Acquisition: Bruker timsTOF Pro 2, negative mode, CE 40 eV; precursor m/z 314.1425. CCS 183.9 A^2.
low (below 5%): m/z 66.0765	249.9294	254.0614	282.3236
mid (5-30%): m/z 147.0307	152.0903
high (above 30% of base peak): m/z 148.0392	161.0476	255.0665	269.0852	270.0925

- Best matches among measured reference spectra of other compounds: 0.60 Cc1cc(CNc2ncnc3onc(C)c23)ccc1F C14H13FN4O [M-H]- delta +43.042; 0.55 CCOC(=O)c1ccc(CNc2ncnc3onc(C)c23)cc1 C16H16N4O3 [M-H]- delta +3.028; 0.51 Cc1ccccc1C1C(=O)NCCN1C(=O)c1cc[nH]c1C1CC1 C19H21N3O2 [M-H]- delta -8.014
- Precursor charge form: [M-H]-
- Candidate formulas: C10H26ClN5O2S (+0.6 ppm), C16H18FN5O (+0.8 ppm), C16H26FNS2 (+2.2 ppm), C11H18F5N5 (+4.9 ppm), C13H22FN5OS (-9.9 ppm); 33 CHNOPSFCl formulas within 10 ppm
- Best-fit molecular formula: C16H18FN5O
- Which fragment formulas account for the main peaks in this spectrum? 270.0925 C14H11FN4O-; 269.0852 C14H10FN4O-; 161.0476 C7H5N4O-; 152.0903 C9H11FN-; 148.0392 C6H4N4O-
- Please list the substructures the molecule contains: tertiary amine; benzene ring; pyrimidine; aryl fluoride
- 2D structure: Cc1noc2ncnc(NCc3ccc(F)c(CN(C)C)c3)c12
